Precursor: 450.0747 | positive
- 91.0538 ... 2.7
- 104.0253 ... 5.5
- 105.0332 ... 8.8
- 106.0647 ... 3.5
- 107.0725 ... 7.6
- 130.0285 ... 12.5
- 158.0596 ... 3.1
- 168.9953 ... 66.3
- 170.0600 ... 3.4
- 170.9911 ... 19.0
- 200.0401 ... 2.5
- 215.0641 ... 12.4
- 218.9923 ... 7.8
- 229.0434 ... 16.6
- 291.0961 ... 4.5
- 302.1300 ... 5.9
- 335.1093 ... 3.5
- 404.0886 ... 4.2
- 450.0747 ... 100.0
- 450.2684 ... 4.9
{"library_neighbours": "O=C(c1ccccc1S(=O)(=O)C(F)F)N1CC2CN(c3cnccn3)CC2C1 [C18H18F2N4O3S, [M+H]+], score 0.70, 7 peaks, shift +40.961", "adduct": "[M+H]+", "formula": "C20H17F2N3O3S2", "rdbe": "13", "groups": "amide; sulfone; thioether; benzene ring; pyrazole", "smiles": "Cc1ccc(-n2nc3c(c2NC(=O)c2ccccc2S(=O)(=O)C(F)F)CSC3)cc1", "instrument": "Orbitrap ID-X", "collision_energy": "stepped or merged NCE 20/45/60"}
